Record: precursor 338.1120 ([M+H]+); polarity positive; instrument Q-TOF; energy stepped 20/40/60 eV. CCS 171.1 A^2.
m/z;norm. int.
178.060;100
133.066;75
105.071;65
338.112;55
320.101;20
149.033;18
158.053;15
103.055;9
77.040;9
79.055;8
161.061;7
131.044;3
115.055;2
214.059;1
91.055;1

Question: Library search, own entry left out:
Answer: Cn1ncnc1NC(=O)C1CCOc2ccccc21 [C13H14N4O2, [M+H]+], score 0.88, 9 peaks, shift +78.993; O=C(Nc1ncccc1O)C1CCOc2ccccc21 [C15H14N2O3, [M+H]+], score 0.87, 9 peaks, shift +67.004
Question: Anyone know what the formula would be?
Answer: C16H14F3N3O2
Question: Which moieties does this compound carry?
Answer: amide, benzene ring, pyrimidine, trifluoromethyl
Question: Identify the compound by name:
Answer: N-{[5-(trifluoromethyl)pyrimidin-2-yl]methyl}-3,4-dihydro-2H-1-benzopyran-3-carboxamide
Question: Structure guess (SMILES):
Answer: O=C(NCc1ncc(C(F)(F)F)cn1)C1COc2ccccc2C1
